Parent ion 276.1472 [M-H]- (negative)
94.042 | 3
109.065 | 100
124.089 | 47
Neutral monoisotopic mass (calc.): 277.1539. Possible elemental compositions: C13H19N5O2 (+2.2 ppm), C13H27NOS2 (+3.9 ppm), C8H19F4N5O (+6.9 ppm); 9 CHNOPSFCl formulas within 10 ppm. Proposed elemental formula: C13H19N5O2. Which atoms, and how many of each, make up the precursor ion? C13H18N5O2-. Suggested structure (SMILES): c1(CC)nc(CC)n(CCC(=O)Nc2cc(C)on2)n1. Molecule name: 3-(3,5-diethyl-1H-1,2,4-triazol-1-yl)-N-(5-methyl-1,2-oxazol-3-yl)propanamide. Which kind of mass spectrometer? Bruker timsTOF Pro 2. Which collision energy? 60 eV. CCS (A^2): 173.0.
